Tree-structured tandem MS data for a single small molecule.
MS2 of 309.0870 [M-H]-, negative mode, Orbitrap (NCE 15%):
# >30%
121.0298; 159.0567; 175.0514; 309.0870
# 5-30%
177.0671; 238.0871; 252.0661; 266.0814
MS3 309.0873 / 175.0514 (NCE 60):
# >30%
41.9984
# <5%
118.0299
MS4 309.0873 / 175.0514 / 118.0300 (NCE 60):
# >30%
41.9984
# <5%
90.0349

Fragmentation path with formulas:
C17H13N2O4-, minus C8H6O2 gives C9H7N2O2-, minus C2H3NO gives C7H4NO-
What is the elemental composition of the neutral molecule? C17H14N2O4. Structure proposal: CN1C(=O)c2ccccc2NC(=O)C12OC2c1cccc(O)c1. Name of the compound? (-)-Cyclopenol. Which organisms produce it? Penicillium sclerotiorum, Penicillium hirsutum, Penicillium fructigenum, Penicillium aurantiogriseum.
